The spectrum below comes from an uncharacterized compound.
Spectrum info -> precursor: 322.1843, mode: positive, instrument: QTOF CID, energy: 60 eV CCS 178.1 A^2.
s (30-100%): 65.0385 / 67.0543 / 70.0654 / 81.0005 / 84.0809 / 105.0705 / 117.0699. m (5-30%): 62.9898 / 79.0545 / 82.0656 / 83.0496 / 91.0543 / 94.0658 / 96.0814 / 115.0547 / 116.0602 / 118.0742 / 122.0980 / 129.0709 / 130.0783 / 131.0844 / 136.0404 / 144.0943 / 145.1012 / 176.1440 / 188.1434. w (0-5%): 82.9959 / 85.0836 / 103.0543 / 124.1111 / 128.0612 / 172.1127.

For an [M+H]+ ion, the uncharged species has mass 322.1843 - 1.0073 = 321.1770 Da.
Got 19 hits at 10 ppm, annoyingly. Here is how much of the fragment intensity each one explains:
C16H21F2N5 +1.6 ppm, 90%
C18H27NO2S +2.4 ppm, 96%
C18H24FNO3 +9.3 ppm, 94%
Discriminating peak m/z 62.9898: C18H27NO2S explains as CH3OS+; C18H24FNO3 has no candidate.
Consensus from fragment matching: C18H27NO2S (+2.4 ppm error, RDBE 6).
Fragment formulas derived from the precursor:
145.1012 C11H13+, loss of C7H15NO2S
117.0699 C9H9+, loss of C9H19NO2S
115.0547 C9H7+, loss of C9H21NO2S
105.0705 C8H9+, loss of C10H19NO2S
84.0809 C5H10N+, loss of C13H18O2S; tetrahydropyridinium (piperidine type)
81.0005 CH5O2S+, loss of C17H23N
70.0654 C4H8N+, loss of C14H20O2S
67.0543 C5H7+, loss of C13H21NO2S
65.0385 C5H5+, loss of C13H23NO2S
Bond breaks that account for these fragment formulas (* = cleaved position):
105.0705 *C(*)c1ccccc1C
84.0809 *C1CCN(*)CC1
81.0005 *S(C)(=O)=O
67.0543 *CC1(C*)CC1
Answer: C18H27NO2S, C1CC1(CN1CCC(c2ccccc2C)CC1)CS(C)(=O)=O
